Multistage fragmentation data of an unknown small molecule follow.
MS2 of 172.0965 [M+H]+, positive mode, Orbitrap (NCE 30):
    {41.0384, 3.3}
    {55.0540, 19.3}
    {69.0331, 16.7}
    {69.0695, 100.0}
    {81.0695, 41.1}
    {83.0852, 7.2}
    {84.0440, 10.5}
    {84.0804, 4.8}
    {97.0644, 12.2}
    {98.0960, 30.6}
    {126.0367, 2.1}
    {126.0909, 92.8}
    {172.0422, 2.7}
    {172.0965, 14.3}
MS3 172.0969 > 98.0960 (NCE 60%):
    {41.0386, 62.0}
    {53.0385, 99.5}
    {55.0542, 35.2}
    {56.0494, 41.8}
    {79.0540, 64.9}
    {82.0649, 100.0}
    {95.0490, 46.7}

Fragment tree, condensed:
C8H14NO3+ -(C2H2O3)-> C6H12N+
FORMULA: C8H13NO3
NAME: 5-oxo-3-(propan-2-yl)pyrrolidine-3-carboxylic acid
SMILES: OC(=O)C1(C(C)C)CNC(=O)C1
